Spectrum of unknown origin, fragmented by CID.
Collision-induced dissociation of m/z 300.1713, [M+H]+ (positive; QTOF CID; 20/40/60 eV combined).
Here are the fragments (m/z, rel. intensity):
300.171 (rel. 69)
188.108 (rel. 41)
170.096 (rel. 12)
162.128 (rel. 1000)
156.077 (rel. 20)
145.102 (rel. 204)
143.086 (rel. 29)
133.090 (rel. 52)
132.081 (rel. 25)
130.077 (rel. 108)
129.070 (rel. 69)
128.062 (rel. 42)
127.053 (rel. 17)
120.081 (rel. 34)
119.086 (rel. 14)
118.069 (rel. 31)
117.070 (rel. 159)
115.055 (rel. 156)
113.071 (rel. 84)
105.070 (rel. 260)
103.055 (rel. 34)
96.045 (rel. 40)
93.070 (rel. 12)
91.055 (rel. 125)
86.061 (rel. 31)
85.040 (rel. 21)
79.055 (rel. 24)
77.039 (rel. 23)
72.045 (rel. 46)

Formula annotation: C17H21N3O2. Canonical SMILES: Cc1ccccc1C1(CNC(=O)Nc2c(C)noc2C)CC1.
